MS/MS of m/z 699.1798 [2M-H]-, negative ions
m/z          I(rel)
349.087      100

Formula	C16H18N2O5S
Instrument	Bruker timsTOF Pro 2
Collision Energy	20 eV
Ccs	247.1
